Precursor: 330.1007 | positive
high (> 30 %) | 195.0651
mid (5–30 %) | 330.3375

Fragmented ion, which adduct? [M+H]+
Which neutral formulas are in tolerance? C14H19NO6S (+0.4 ppm), C12H13F2N5O4 (-0.4 ppm), C8H18ClFN7O2P (+0.6 ppm), C13H9F2N9 (-4.5 ppm); 29 CHNOPSFCl formulas within 5 ppm
What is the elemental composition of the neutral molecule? C14H19NO6S
Fragment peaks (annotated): 195.0651 C10H11O4+
Which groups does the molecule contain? amide, sulfone, methoxy, benzene ring
SMILES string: COc1cc(C(=O)NC2CCS(=O)(=O)C2)cc(OC)c1OC
Which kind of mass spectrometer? Orbitrap ID-X
Collision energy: NCE 20%
